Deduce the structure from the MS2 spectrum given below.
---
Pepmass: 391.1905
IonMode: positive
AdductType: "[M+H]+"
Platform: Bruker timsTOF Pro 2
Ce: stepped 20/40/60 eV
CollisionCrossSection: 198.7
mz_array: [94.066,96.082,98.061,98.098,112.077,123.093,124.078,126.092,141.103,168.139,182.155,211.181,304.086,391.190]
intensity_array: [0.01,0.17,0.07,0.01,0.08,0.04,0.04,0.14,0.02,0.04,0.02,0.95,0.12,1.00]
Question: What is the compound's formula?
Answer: C20H27ClN4O2
Question: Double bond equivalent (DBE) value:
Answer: 9
Question: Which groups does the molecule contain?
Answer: amide, tertiary amine, benzene ring, piperidine, pyrimidine, aryl chloride
Question: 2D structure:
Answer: CC(C)C(C)NC(=O)C1CCN(Cc2nc3ccc(Cl)cc3c(=O)[nH]2)CC1
